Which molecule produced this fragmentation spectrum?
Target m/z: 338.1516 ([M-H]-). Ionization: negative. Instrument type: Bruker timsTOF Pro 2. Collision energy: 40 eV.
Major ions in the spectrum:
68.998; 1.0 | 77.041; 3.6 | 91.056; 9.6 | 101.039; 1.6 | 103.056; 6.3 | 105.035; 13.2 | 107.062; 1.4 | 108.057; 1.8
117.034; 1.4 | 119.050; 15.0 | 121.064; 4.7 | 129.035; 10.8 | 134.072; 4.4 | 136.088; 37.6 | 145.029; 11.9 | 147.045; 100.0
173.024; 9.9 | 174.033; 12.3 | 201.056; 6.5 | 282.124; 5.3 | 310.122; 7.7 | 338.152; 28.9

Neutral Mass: 339.1583
Precursor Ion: C19H20N3O3-
Fragments: 147.045 C9H7O2-; 136.088 C7H10N3-; 119.050 C8H7O-
Formula: C19H21N3O3
Rdbe: 11
Groups: amide; benzene ring; pyrazole
Smiles: Cn1nc2c(c1NC(=O)C1CC1c1ccc3c(c1)OCCO3)CCC2
